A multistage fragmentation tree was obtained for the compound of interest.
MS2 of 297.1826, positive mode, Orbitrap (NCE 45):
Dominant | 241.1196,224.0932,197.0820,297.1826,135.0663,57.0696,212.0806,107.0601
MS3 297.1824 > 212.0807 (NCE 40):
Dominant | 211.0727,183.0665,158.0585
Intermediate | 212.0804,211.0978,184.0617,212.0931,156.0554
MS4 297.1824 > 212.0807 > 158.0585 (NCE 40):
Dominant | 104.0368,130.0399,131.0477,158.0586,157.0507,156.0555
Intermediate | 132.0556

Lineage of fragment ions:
C16H21N6+ -(C6H13)-> C10H8N6+ -(C2H2N2)-> C8H6N4+
adduct: [M+H]+
formula: C16H20N6
smiles: n1(CC(C)C)ncc(Nc2ncnc3[nH]ccc23)c1C1CC1
